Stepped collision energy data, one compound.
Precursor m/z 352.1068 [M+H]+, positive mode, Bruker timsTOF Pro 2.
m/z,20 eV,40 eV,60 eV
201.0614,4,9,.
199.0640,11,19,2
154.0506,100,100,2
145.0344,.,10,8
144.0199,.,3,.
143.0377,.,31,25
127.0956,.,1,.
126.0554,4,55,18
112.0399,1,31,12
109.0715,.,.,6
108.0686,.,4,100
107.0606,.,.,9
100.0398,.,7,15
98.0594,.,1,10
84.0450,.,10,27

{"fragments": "199.0640 C9H12ClN2O+; 154.0506 C7H8NO3+; 143.0377 C6H8ClN2+; 126.0554 C6H8NO2+; 112.0399 C5H6NO2+; 100.0398 C4H6NO2+; 84.0450 C4H6NO+", "formula": "C16H18ClN3O4", "smiles": "CCC(=O)Nc1ccc(Cl)c(NC(=O)CCN2C(=O)CCC2=O)c1"}
